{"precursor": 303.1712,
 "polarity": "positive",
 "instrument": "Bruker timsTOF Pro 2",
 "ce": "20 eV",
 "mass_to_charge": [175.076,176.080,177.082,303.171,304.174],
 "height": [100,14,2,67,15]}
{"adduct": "[M+H]+", "formula": "C17H22N2O3", "smiles": "C(=O)(c1cccc2c1OCC2(C)C)N1CCC(CC(N)=O)C1", "name": "2-[1-(3,3-dimethyl-2,3-dihydro-1-benzofuran-7-carbonyl)pyrrolidin-3-yl]acetamide"}
